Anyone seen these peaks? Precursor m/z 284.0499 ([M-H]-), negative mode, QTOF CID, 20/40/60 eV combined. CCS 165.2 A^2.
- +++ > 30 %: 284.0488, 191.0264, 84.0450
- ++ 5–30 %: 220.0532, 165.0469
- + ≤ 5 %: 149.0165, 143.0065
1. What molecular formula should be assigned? C13H13ClFNO3
2. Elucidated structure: O=C(O)C1(C(=O)NCCc2c(F)cccc2Cl)CC1
